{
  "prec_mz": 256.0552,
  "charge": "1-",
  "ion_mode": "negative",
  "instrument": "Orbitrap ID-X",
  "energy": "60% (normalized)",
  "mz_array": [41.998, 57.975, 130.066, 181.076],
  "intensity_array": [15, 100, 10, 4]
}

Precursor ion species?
[M-H]-
What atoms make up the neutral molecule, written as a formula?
C13H11N3OS
Give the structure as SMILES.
CC1=Nc2ccccc2C1=Cc1[nH]c(=S)[nH]c1O
So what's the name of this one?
PKG drug G1
